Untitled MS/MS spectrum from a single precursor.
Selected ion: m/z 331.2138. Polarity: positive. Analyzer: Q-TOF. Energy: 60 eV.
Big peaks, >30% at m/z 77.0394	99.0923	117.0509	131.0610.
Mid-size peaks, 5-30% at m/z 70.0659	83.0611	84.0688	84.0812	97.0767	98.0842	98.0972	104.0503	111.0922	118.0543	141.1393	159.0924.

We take [M+H]+, so the intact neutral weighs 331.2138 - 1.0073 = 330.2065 Da.
Even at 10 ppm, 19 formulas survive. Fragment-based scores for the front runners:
C18H26N4O2 +2.9 ppm, 84%
C13H27ClN8 +5.5 ppm, 62%
C11H23FN10O +7.5 ppm, 65%
C13H24F2N8 -8.1 ppm, 69%
C23H26N2 -9.3 ppm, 84%
Fragment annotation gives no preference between C18H26N4O2 and C23H26N2; C18H26N4O2 is the formula (+2.9 ppm, RDBE 8).
Annotated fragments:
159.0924 C10H11N2+, loss of C8H16N2O2
131.0610 C8H7N2+, loss of C10H20N2O2
118.0543 C7H6N2+, loss of C11H21N2O2
99.0923 C5H11N2+, loss of C13H16N2O2
98.0972 C6H12N+, loss of C12H15N3O2
77.0394 C6H5+, loss of C12H22N4O2; phenyl
70.0659 C4H8N+, loss of C14H19N3O2
Parts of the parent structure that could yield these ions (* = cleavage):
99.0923 *CN1CCN(*)CC1
77.0394 *c1ccccc1
Candidate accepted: c1ccc(-c2noc(=O)n2CCCN2CCN(C(C)C)CC2)cc1, C18H26N4O2.
